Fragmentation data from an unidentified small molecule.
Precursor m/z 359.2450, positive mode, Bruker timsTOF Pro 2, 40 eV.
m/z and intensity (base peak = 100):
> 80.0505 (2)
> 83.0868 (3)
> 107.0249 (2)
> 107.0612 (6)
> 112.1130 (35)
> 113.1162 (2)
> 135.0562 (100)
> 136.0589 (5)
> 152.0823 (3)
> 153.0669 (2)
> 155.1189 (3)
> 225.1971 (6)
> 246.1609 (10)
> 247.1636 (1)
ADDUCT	[M+H]+
FORMULA	C20H30N4O2
SMILES	CC1(CC(=O)NC2CCN(C(=O)c3c[nH]c(C4CC4)n3)CC2(C)C)CC1
